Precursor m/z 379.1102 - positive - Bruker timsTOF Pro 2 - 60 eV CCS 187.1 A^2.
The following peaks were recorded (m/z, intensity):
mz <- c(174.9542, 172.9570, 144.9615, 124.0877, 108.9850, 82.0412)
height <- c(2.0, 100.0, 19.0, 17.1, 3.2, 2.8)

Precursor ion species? [M+H]+. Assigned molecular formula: C18H20Cl2N4O. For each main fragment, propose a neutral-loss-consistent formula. 172.9570 C7H3Cl2O+, 144.9615 C6H3Cl2+, 124.0877 C6H10N3+, 108.9850 C6H2Cl+. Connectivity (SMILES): c1(Cl)ccc(C(=O)N2CCCCC2c2nnc3n2CCCC3)c(Cl)c1. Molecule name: 1-(2,4-dichlorobenzoyl)-2-{5H,6H,7H,8H-[1,2,4]triazolo[4,3-a]pyridin-3-yl}piperidine.
